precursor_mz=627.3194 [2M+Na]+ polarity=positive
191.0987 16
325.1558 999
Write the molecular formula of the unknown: C15H19FN6. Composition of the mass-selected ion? C30H38F2N12Na+. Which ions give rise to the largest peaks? 325.1558 C15H19FN6Na+. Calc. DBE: 9. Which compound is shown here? 4-({ethyl[(1-propyl-1H-1,2,3,4-tetrazol-5-yl)methyl]amino}methyl)-3-fluorobenzonitrile. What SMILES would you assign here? CCCn1nnnc1CN(CC)Cc1ccc(C#N)cc1F. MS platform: Bruker timsTOF Pro 2. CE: stepped 20/40/60 eV. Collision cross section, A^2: 222.7.
